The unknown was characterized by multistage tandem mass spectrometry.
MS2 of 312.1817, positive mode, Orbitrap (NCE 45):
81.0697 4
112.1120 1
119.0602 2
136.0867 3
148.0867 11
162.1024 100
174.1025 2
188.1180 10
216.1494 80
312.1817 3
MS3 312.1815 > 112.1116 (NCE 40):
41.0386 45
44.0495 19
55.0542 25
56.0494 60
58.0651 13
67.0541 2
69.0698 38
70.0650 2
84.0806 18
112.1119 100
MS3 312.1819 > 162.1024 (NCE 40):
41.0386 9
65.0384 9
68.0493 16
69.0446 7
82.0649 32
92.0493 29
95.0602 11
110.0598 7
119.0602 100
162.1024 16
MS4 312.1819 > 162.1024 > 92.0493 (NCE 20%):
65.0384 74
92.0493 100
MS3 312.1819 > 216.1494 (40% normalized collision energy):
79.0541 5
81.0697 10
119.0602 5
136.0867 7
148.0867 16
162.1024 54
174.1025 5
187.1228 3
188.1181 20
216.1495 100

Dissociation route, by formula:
C17H22N5O+ -(C8H10N2O)-> C9H12N3+ -(C3H6N2)-> C6H6N+
C17H22N5O+ -(C4H4N2O)-> C13H18N3+
Adduct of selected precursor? [M+H]+. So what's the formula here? C17H21N5O. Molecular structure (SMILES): c1cnc(OCC2CCCN(c3ccnc(C4CC4)n3)C2)nc1.
